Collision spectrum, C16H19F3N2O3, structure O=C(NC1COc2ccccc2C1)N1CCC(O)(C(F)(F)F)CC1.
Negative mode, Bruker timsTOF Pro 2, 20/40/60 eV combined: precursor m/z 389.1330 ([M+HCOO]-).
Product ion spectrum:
343.127 999
273.124 898
203.082 285
191.082 275
148.076 85
168.064 44
98.061 24
174.056 23
